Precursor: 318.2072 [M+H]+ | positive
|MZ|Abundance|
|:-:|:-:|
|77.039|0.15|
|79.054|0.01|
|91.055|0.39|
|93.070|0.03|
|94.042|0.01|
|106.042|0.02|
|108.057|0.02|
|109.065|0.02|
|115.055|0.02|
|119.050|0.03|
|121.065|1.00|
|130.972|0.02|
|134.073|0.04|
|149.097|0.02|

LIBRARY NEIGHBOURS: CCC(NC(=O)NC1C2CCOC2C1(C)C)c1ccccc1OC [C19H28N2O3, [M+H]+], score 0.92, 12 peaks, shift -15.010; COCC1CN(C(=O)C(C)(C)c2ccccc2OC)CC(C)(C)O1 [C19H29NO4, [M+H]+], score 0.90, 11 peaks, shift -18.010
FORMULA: C19H27NO3
PRECURSOR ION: C19H28NO3+
FRAGMENTS: 134.073 C9H10O+; 121.065 C8H9O+; 119.050 C8H7O+; 91.055 C7H7+; 77.039 C6H5+
GROUPS: amide, methoxy, benzene ring
SMILES: C1COCCC12CC2C(=O)N(C)C(C)Cc1ccc(OC)cc1
INSTRUMENT: Bruker timsTOF Pro 2
COLLISION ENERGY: 60 eV
CCS: 172.3
